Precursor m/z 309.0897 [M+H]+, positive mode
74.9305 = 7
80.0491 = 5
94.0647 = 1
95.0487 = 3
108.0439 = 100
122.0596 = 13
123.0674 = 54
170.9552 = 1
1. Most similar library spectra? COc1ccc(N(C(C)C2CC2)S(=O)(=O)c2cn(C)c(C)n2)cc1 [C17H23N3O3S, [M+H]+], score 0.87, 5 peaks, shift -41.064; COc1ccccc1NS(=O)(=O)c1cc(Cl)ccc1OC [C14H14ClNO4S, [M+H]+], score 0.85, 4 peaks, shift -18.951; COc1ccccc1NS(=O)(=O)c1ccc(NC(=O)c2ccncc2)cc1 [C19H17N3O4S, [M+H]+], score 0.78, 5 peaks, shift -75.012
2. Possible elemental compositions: C17H12F4O (0.0 ppm), C13H18ClFO5 (-0.8 ppm), C14H16N2O4S (-2.1 ppm), C14H13F5O2 (-3.7 ppm), C22H12O2 (-4.2 ppm); 33 CHNOPSFCl formulas within 5 ppm
3. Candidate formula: C14H16N2O4S
4. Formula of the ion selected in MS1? C14H17N2O4S+
5. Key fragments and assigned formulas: 123.0674 C7H9NO+, 122.0596 C7H8NO+, 108.0439 C6H6NO+, 95.0487 C6H7O+, 80.0491 C5H6N+
6. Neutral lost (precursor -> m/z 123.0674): C7H8NO3S
7. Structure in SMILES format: c1(OC)ccc(NS(=O)(=O)c2cc(N)ccc2OC)cc1
8. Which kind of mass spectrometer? Orbitrap ID-X
9. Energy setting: NCE 60
